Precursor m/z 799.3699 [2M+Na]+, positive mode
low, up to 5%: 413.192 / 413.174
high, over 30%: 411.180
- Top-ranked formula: C23H24N4O2
- Interpreted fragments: 411.180 C23H24N4NaO2+
- Which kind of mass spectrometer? Bruker timsTOF Pro 2
- Collision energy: 60 eV
- CCS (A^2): 279.5
